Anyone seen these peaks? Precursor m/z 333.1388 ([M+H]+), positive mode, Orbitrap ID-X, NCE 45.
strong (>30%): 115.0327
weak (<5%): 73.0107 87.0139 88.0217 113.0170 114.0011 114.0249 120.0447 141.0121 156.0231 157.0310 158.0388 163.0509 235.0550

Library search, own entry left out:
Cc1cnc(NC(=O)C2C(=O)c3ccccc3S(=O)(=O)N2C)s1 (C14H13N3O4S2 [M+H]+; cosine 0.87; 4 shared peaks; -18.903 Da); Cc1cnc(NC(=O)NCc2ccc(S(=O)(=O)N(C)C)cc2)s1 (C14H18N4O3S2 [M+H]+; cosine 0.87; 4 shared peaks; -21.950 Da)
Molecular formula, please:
C16H20N4O2S
Which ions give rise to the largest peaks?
158.0388 C5H8N3OS+, 141.0121 C5H5N2OS+, 115.0327 C4H7N2S+
Molecular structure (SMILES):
CCCCOc1ccc(C=NNC(=O)c2sc(N)nc2C)cc1
